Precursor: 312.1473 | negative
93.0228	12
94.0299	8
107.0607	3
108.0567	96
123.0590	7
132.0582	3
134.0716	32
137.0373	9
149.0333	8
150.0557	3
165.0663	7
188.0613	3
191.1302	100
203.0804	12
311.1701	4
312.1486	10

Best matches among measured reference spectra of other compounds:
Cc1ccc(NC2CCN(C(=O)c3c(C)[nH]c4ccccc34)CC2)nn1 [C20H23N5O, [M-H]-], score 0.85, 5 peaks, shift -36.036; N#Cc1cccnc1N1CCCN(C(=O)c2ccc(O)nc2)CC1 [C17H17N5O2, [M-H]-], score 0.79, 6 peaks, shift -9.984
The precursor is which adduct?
[M-H]-
Molecular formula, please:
C16H19N5O2
SMILES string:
c1cc(C)nnc1NC1CCN(C(=O)c2ccc(O)nc2)CC1
What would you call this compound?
5-{4-[(6-methylpyridazin-3-yl)amino]piperidine-1-carbonyl}pyridin-2-ol
Instrument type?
Bruker timsTOF Pro 2
Which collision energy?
40 eV
CCS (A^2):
187.1
